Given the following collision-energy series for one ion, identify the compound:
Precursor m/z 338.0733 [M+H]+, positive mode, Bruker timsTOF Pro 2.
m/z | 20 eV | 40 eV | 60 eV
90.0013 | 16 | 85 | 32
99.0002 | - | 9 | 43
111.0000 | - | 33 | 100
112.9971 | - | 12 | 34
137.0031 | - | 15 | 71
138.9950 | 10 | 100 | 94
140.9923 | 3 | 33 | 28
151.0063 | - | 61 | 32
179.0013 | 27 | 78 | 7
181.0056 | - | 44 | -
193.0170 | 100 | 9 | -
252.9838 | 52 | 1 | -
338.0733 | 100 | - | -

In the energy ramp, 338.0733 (C15H17ClN3O2S+) starts as the base peak and 111.0000 (C6H4Cl+) ends as it.
- Major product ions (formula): 252.9838 C10H6ClN2O2S+; 179.0013 C8H4ClN2O+; 151.0063 C7H4ClN2+; 111.0000 C6H4Cl+; 90.0013 C2H4NOS+
- State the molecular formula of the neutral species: C15H16ClN3O2S
- Resolved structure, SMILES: O=C(CSc1nnc(-c2ccccc2Cl)o1)NC1CCCC1
